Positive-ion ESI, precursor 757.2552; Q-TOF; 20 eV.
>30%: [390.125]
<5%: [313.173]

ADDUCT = [2M+Na]+
FORMULA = C17H19F2N3O4
RDBE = 9
